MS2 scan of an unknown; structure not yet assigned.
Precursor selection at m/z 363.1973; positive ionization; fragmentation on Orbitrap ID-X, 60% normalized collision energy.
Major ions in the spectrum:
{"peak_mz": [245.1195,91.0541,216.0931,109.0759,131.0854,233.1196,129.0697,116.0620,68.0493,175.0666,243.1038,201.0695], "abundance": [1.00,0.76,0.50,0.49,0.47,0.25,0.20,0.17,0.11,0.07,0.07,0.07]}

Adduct [M+H]+ -> M = 363.1973 - 1.0073 = 362.1900 Da
The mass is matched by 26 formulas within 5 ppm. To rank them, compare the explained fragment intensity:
C22H23FN4 -1.8 ppm, 100%
C19H24F2N4O -5.0 ppm, 98%
C15H31N4O2PS -1.4 ppm, 87%
C12H21F3N10 -0.7 ppm, 80%
C16H31ClN4OS -1.9 ppm, 70%
Parsimony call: C22H23FN4 (-1.8 ppm, RDBE 13) beats C19H24F2N4O, which covers the fragments equally but needs more heteroatom kinds.
Annotated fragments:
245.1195 C13H14FN4+, loss of C9H10
243.1038 C13H12FN4+, loss of C9H12
233.1196 C12H14FN4+, loss of C10H10
216.0931 C12H11FN3+, loss of C10H13N
131.0854 C10H11+, loss of C12H13FN4
129.0697 C10H9+, loss of C12H15FN4
109.0759 C6H9N2+, loss of C16H15FN2
91.0541 C7H7+, loss of C15H17FN4; benzyl/tropylium
68.0493 C4H6N+, loss of C18H18FN3
Pieces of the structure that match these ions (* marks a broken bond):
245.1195 *CN(*)c1nc(Nc2ccc(F)cc2)nc(C)c1C
243.1038 *CN(*)c1nc(Nc2ccc(F)cc2)nc(C)c1C
233.1196 *N(*)c1nc(Nc2ccc(F)cc2)nc(C)c1C
216.0931 *c1nc(Nc2ccc(F)cc2)nc(C)c1C
Class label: Tetrahydroisoquinolines
Answer: Revaprazan; C22H23FN4; Cc1nc(Nc2ccc(F)cc2)nc(N2CCc3ccccc3C2C)c1C
Stereochemistry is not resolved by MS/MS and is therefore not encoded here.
